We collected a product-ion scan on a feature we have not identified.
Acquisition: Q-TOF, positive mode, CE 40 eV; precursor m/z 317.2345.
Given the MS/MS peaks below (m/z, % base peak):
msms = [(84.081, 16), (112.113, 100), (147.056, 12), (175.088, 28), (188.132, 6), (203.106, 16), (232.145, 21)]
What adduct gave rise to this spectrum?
[M+H]+
What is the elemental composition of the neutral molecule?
C18H28N4O
In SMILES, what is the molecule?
NC(=O)c1ccc(N2CCN(CCN3CCCCC3)CC2)cc1
